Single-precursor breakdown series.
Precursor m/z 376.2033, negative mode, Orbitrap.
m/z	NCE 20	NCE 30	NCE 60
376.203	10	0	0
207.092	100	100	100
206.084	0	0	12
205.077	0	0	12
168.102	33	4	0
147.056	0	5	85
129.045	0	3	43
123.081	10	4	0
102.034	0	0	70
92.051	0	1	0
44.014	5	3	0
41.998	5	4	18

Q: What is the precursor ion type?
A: [M-H]-
Q: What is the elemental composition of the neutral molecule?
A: C23H27N3O2
Q: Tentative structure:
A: O=C(NC1CCCCCC1CO)C(c1ccccc1)n1cnc2ccccc21
